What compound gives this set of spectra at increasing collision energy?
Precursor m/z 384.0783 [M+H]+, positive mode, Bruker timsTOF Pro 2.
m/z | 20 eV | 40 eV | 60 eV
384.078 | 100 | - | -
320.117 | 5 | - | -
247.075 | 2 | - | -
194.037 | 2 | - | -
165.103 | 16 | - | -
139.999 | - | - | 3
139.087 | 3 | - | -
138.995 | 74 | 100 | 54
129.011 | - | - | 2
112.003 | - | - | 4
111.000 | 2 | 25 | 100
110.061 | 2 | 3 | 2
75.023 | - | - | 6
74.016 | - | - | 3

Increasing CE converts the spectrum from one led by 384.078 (C16H19ClN3O4S+) to one led by 111.000 (C6H4Cl+).
For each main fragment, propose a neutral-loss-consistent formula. 138.995 C7H4ClO+, 111.000 C6H4Cl+. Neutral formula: C16H18ClN3O4S. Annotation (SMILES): CCc1cc(CNS(=O)(=O)C2CN(C(=O)c3cccc(Cl)c3)C2)on1. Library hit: 1-(3-chlorobenzoyl)-N-[(3-ethyl-1,2-oxazol-5-yl)methyl]azetidine-3-sulfonamide.
